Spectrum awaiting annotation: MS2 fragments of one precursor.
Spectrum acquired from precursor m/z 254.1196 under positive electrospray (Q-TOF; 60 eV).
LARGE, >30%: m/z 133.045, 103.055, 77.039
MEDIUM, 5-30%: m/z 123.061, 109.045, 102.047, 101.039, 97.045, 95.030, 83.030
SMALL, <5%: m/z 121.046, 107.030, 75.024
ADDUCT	[M+H]+
NEUTRAL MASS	253.1114
FRAGMENTS	133.045 C9H6F+; 123.061 C8H8F+; 109.045 C7H6F+; 103.055 C8H7+; 102.047 C8H6+; 101.039 C8H5+; 97.045 C6H6F+; 95.030 C6H4F+
FORMULA	C13H16FNO3
RDBE	6
GROUPS	carboxylic acid, amide, benzene ring, aryl fluoride
SMILES	CCc1ccc(F)cc1C(=O)NC(C)CC(=O)O
